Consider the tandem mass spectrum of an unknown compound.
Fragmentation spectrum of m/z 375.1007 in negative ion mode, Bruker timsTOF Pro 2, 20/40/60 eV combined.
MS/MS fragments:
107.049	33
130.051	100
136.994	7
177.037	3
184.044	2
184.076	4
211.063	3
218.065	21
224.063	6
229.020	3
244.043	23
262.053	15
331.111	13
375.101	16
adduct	[M-H]-
neutral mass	376.1093
formula	C18H20N2O5S
name	4-(2-{2-[(4-methylphenoxy)methyl]-1,3-thiazol-4-yl}acetyl)morpholine-3-carboxylic acid
smiles	Cc1ccc(OCc2nc(CC(=O)N3CCOCC3C(=O)O)cs2)cc1
